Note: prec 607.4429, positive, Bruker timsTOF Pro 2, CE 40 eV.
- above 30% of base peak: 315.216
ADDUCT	[2M+Na]+
FORMULA	C16H28N4O
PRECURSOR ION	C32H56N8NaO2+
SMILES	C1CCN(C(=O)NCCc2c(C)nn(C)c2C)C1C(C)C
NAME	2-(propan-2-yl)-N-[2-(1,3,5-trimethyl-1H-pyrazol-4-yl)ethyl]pyrrolidine-1-carboxamide
